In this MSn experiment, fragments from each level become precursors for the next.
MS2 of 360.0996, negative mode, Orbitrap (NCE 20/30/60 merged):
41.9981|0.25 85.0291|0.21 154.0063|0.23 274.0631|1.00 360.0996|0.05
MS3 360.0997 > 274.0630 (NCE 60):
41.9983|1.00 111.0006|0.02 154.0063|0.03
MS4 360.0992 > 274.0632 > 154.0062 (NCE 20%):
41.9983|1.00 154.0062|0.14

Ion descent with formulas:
C19H19ClNO4- -(C4H6O2)-> C15H13ClNO2- -(C8H8O)-> C7H5ClNO-
Adduct	[M-H]-
Formula	C19H20ClNO4
Class	Benzenoids > Benzene and substituted derivatives > Phenoxyacetic acid derivatives
Smiles	CC(C)(Oc1ccc(CCNC(=O)c2ccc(Cl)cc2)cc1)C(=O)O
Name	bezafibrate
